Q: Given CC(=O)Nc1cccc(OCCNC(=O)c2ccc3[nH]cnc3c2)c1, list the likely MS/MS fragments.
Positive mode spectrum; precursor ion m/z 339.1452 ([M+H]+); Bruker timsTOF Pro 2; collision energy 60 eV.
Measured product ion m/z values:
>30%: [117.0456, 145.0404]
5-30%: [90.0351, 188.0830]
<5%: [132.0689]
Collision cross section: 177.5
